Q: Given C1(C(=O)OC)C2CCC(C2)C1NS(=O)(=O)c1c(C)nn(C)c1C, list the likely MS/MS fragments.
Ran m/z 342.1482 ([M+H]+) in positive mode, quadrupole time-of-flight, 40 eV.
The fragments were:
**Tall (over 30%)** 173.0387
**Medium (5 to 30%)** 87.0442, 109.0765, 110.0839, 111.0920, 125.0713, 175.0353, 190.0648, 216.0442
**Short (up to 5%)** 93.0704, 121.0653
CCS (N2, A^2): 176.3
